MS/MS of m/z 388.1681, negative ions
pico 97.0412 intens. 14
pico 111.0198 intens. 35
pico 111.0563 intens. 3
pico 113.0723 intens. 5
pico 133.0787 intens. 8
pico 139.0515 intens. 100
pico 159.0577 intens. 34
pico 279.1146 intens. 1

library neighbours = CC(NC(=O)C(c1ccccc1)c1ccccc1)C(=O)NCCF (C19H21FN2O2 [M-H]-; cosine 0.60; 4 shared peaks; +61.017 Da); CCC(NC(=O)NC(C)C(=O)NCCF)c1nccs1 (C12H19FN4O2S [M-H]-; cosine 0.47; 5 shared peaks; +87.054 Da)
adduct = [M+HCOO]-
formula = C19H22FN3O2
fragments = 159.0577 C6H8FN2O2-, 139.0515 C6H7N2O2-, 133.0787 C5H10FN2O-, 113.0723 C5H9N2O-, 111.0563 C5H7N2O-, 111.0198 C4H3N2O2-, 97.0412 C4H5N2O-
groups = amide; urea; benzene ring
smiles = C1C(NC(=O)NC(C)C(=O)NCCF)C1c1ccc2ccccc2c1
instrument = Bruker timsTOF Pro 2
collision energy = 40 eV
ccs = 201.3
